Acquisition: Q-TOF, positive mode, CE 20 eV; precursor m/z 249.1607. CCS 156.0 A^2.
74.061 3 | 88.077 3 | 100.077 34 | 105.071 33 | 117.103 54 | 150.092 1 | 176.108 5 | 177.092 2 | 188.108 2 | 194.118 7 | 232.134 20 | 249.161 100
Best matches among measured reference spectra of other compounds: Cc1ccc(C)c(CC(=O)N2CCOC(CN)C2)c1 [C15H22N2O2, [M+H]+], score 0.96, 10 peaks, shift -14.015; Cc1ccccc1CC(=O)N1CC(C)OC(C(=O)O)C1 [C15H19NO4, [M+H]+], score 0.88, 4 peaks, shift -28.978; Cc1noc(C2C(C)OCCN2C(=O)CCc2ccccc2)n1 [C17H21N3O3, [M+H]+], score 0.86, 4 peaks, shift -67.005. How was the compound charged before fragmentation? [M+H]+. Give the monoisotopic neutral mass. 248.1525. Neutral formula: C14H20N2O2. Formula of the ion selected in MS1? C14H21N2O2+. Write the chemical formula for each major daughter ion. 232.134 C14H18NO2+, 194.118 C11H16NO2+, 117.103 C5H13N2O+, 105.071 C8H9+, 100.077 C5H10NO+. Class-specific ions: 100.077 = methylene-morpholinium. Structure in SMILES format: C1C(CN)OCCN1C(=O)Cc1cccc(C)c1.
